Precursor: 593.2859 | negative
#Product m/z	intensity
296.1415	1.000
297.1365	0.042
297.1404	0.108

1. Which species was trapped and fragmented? [2M-H]-
2. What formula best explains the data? C17H19N3O2
3. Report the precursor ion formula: C34H37N6O4-
4. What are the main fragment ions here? 296.1415 C17H18N3O2-
5. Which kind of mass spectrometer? Bruker timsTOF Pro 2
6. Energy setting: 20 eV
7. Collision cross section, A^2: 237.6
